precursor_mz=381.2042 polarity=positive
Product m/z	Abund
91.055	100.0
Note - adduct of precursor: [M+H]+. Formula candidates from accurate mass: C22H27F3O2 (+1.6 ppm), C18H29N4O3P (-2.1 ppm), C20H24N6O2 (+2.2 ppm), C21H33O2PS (+8.0 ppm); 62 CHNOPSFCl formulas within 10 ppm. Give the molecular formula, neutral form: C20H24N6O2. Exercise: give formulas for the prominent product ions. 91.055 C7H7+. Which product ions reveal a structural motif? 91.055 = benzyl/tropylium. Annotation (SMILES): Cc1noc(C2CCCN(C(=O)NCc3cnn(Cc4ccccc4)c3)C2)n1. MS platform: Bruker timsTOF Pro 2. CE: 60 eV. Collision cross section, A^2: 186.6.
